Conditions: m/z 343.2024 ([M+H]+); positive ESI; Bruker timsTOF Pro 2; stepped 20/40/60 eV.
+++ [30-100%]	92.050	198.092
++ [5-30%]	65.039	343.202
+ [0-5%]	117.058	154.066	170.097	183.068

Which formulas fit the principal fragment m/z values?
198.092 C13H12NO+, 92.050 C6H6N+, 65.039 C5H5+
Empirical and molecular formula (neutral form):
C20H26N2O3
Total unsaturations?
9
Suggested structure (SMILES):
COCC1CC(OC)CN1Cc1ccc(OCc2ccccn2)cc1
